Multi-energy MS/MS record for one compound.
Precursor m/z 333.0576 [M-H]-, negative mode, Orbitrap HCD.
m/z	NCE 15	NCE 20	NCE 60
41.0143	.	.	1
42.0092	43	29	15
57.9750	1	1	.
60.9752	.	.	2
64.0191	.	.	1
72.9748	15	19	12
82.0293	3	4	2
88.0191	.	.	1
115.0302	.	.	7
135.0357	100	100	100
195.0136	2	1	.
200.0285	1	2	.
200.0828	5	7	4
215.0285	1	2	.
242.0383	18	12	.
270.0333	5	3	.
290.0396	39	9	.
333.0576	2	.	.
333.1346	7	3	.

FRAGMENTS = 72.9748 C2HOS-
FORMULA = C13H11FN6O2S
SMILES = Cc1cc(NC(=O)CSc2nnnn2-c2ccccc2F)no1
